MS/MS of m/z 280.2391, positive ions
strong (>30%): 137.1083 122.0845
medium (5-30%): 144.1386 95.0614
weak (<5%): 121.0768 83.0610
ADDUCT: [M+H]+
FORMULA: C16H29N3O
SMILES: CC(C)C1OCCC1CNCc1c[nH]nc1C(C)(C)C
INSTRUMENT: Bruker timsTOF Pro 2
COLLISION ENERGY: 20/40/60 eV combined
CCS: 170.1
